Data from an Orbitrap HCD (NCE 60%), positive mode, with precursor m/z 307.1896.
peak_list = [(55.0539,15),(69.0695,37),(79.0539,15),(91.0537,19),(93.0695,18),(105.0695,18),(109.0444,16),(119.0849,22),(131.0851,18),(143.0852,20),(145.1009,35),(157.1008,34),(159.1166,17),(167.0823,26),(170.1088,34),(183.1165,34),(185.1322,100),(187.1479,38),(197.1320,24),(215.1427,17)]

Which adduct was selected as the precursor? [M+H]+
Molecular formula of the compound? C18H26O4
Signature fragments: 69.0695 = prenyl cation
Putative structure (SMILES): CC1(CCC(=O)OC)C(C)=CC(=O)C23COCC2CCCC13
